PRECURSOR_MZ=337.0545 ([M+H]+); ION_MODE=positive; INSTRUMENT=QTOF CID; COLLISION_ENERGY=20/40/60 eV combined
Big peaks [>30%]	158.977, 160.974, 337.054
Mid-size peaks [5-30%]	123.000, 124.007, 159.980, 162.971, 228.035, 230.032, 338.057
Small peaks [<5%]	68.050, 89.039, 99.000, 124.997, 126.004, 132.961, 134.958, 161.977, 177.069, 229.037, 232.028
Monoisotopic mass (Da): 336.0466. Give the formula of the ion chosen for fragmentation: C13H19Cl2N2O2S+. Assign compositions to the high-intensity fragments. 228.035 C11H12Cl2N+; 158.977 C7H5Cl2+; 123.000 C7H4Cl+; 89.039 C7H5+. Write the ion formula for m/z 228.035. C11H12Cl2N+. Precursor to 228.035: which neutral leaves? C2H7NO2S. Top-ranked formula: C13H18Cl2N2O2S. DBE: 5. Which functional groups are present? tertiary amine, sulfonamide, benzene ring, pyrrolidine, aryl chloride. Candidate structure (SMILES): CCNS(=O)(=O)C1CCN(Cc2cccc(Cl)c2Cl)C1. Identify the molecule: 1-[(2,3-dichlorophenyl)methyl]-N-ethylpyrrolidine-3-sulfonamide.
